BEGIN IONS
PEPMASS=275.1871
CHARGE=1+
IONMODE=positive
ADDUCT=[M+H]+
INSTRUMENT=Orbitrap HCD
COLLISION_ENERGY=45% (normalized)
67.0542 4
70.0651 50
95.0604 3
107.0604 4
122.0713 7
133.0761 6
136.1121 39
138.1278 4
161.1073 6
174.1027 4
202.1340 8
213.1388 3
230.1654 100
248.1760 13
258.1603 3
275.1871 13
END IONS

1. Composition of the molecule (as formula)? C15H22N4O
2. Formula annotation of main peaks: 230.1654 C14H20N3+, 136.1121 C9H14N+, 70.0651 C4H8N+
3. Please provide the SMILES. NC(=O)c1cc(N2CCC(C3CCCN3)CC2)ccn1
